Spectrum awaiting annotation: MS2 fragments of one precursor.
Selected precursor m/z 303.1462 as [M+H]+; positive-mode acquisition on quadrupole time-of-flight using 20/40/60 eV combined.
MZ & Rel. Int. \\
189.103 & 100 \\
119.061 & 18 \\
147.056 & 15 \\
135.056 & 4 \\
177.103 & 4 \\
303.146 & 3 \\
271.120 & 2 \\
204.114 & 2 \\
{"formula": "C15H18N4O3", "smiles": "CCCn1c(=O)n(Cc2nc(COC)no2)c2ccccc21"}
